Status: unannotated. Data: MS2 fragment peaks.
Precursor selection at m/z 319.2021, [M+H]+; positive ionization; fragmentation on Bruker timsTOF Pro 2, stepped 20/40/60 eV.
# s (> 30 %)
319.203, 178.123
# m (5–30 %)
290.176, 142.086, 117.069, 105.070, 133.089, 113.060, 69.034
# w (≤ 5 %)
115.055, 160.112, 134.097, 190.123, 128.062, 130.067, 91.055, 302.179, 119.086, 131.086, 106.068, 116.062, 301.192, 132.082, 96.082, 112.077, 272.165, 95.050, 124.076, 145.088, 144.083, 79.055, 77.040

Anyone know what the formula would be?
C18H26N2O3
What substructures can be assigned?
amide; primary amine; benzene ring; morpholine
Structural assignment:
N1(C(=O)C(CN)C2CCOC2)CCOC(c2ccccc2C)C1
What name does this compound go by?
3-amino-1-[2-(2-methylphenyl)morpholin-4-yl]-2-(oxolan-3-yl)propan-1-one
